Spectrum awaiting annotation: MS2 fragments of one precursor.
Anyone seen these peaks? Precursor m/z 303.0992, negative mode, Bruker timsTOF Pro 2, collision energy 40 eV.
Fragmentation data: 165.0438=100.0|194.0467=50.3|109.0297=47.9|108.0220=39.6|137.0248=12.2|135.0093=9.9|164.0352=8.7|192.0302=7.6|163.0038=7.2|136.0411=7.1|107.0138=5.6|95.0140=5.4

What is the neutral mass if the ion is [M-H]-? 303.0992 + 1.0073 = 304.1065 Da.
With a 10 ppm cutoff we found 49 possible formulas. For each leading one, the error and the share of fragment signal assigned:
C15H16N2O5 +1.8 ppm, 100%
C12H17FN2O6 -1.9 ppm, 95%
C13H18F2N2O2S +2.5 ppm, 100%
C9H17N6O4P +5.2 ppm, 100%
Tied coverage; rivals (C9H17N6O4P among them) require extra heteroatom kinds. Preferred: C15H16N2O5, +1.8 ppm, RDBE 9.
Reading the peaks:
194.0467 C9H8NO4-, loss of C6H7NO
192.0302 C9H6NO4-, loss of C6H9NO
164.0352 C8H6NO3-, loss of C7H9NO2
163.0038 C8H3O4-, loss of C7H12N2O
137.0248 C7H5O3-, loss of C8H10N2O2
136.0411 C7H6NO2-, loss of C8H9NO3
135.0093 C7H3O3-, loss of C8H12N2O2
109.0297 C6H5O2-, loss of C9H10N2O3
108.0220 C6H4O2-, loss of C9H11N2O3
Formula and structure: C15H16N2O5; CCc1nocc1CN(C)C(=O)c1cc2c(cc1O)OCO2
